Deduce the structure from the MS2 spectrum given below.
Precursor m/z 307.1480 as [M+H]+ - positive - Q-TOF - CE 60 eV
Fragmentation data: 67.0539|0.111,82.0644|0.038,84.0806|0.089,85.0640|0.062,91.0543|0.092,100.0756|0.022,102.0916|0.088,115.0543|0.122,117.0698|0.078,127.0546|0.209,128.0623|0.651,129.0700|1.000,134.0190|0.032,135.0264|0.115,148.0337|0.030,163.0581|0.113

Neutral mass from [M+H]+: 307.1480 - 1.0073 = 306.1407 Da.
Tolerance 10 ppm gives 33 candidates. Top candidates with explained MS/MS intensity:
C14H16F2N6 +0.9 ppm, 86%
C16H22N2O2S +1.7 ppm, 98%
C9H19FN8OS +6.8 ppm, 96%
C18H20F2O2 -7.9 ppm, 84%
C16H19FN2O3 +9.0 ppm, 88%
Most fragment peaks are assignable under C16H22N2O2S, so it is kept (+1.7 ppm, RDBE 7).
Reading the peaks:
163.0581 C10H11S+, loss of C6H12N2O2
135.0264 C8H7S+, loss of C8H16N2O2
129.0700 C10H9+, loss of C6H14N2O2S
128.0623 C10H8+, loss of C6H15N2O2S
127.0546 C10H7+, loss of C6H16N2O2S
115.0543 C9H7+, loss of C7H16N2O2S
67.0539 C5H7+, loss of C11H16N2O2S
Formula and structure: C16H22N2O2S; O=C(NCC1SCCc2ccccc21)N1CCCC1CO
